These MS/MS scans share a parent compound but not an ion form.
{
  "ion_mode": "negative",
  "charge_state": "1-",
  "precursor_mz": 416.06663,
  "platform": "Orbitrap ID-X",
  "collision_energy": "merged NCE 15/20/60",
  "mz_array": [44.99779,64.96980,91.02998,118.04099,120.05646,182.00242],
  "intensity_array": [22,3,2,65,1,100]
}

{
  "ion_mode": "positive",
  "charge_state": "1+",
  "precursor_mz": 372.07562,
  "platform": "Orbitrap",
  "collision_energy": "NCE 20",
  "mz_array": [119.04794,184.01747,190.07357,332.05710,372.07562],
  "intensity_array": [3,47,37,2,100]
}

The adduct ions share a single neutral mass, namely 371.0684 from 416.06663 as [M+HCOO]-; 371.0683 from 372.07562 as [M+H]+.
Formula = C16H13N5O4S
Fragments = from the [M+HCOO]- precursor, 182.00242 C6H4N3O2S-, 118.04099 C6H4N3-, 64.96980 HO2S-
Name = N-(CYANOMETHYL)-N-(2,3-DIHYDRO-1,4-BENZODIOXIN-6-YL)-[1,2,4]TRIAZOLO[4,3-A]PYRIDINE-6-SULFONAMIDE
Smiles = N#CCN(c1ccc2c(c1)OCCO2)S(=O)(=O)c1ccc2nncn2c1
